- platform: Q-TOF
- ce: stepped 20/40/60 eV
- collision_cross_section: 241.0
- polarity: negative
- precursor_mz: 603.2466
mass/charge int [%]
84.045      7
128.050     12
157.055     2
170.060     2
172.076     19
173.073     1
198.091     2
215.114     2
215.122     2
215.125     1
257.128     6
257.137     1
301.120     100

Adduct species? [2M-H]-
Computed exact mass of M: 302.1267
What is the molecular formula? C16H18N2O4
Exercise: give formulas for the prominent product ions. 301.120 C16H17N2O4-; 257.128 C15H17N2O2-; 172.076 C11H10NO-; 128.050 C9H6N-; 84.045 C4H6NO-
Total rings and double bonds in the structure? 9
Substructures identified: carboxylic acid, amide, benzene ring
Deduced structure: OC(=O)C1(C(=O)NC2CCN(C(C)=O)c3ccccc32)CC1
Structure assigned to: 1-[(1-acetyl-1,2,3,4-tetrahydroquinolin-4-yl)carbamoyl]cyclopropane-1-carboxylic acid
